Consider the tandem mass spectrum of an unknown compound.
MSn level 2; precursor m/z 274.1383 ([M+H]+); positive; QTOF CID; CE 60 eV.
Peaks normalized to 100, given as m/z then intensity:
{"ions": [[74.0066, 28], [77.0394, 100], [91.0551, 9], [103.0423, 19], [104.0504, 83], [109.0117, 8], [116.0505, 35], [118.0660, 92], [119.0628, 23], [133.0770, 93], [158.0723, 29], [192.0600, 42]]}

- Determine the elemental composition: C15H19N3S
- What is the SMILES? Cn1c(SCC2(C)CCC2)nnc1-c1ccccc1
